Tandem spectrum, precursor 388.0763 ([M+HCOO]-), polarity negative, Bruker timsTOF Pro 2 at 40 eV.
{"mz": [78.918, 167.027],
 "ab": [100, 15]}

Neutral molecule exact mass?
343.0783
Elemental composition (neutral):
C15H22BrNO3
Main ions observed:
78.918 Br-
Is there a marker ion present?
78.918 = bromide
Candidate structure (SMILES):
COc1ccc(CC(CO)CNC(=O)C(C)C)cc1Br
